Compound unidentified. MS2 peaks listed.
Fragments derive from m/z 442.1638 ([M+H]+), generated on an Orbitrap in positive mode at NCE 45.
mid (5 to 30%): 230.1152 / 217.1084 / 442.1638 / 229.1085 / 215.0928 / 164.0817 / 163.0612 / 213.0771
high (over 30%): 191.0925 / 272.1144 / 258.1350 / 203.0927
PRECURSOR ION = C22H25ClN5O3+
FRAGMENTS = 272.1144 C13H14N5O2+; 258.1350 C13H16N5O+; 191.0925 C9H11N4O+
FORMULA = C22H24ClN5O3
GROUPS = amide; aniline nitrogen; benzene ring; pyridine; piperazine; aryl chloride
SMILES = C1CN(c2nc3ccncc3n(CC)c2=O)CCN1C(=O)COc1ccc(Cl)cc1C
NAME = 2-{4-[2-(4-CHLORO-2-METHYLPHENOXY)ACETYL]PIPERAZIN-1-YL}-4-ETHYL-3H,4H-PYRIDO[3,4-B]PYRAZIN-3-ONE
